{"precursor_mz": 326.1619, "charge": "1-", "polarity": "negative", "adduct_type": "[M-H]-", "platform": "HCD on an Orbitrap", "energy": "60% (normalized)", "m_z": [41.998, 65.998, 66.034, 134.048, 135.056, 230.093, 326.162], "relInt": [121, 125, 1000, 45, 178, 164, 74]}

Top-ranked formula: C17H21N5O2
Structure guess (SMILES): Cn1cc(CC2CCN(C(=O)c3cc(=O)[nH]c(C4CC4)n3)C2)cn1
